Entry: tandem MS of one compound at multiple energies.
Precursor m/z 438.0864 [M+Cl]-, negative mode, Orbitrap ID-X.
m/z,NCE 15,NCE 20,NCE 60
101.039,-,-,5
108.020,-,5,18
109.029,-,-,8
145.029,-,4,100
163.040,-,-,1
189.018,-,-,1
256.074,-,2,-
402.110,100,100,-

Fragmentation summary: 402.110 C22H16N3O5-; 108.020 C4H2N3O-. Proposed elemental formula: C22H17N3O5. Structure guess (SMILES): O=C(Nc1cnn(CC2COc3ccccc3O2)c1)c1cc(=O)c2ccccc2o1.
